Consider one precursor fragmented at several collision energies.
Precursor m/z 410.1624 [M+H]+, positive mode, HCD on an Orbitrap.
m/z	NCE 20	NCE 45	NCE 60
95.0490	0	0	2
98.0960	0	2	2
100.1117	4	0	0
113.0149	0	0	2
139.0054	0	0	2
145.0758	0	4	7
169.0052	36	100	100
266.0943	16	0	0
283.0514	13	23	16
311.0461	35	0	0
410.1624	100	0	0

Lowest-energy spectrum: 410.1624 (C23H25ClN3O2+) on top. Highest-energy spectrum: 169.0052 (C8H6ClO2+) on top.
Question: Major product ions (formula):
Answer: 266.0943 C14H17ClNO2+; 169.0052 C8H6ClO2+
Question: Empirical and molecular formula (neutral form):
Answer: C23H24ClN3O2
Question: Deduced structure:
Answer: COc1ccc(Cl)cc1C(=O)N1CCC(Cn2ccnc2-c2ccccc2)CC1
